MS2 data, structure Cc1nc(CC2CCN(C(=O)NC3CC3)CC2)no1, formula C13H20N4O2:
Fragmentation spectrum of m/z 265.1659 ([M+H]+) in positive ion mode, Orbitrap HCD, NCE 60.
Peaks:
mz        I(rel)
82.065    1000
79.054    866
123.091   529
106.065   520
81.070    419
80.049    355
95.060    344
96.080    339
110.084   314
125.071   275
109.076   266
94.065    252
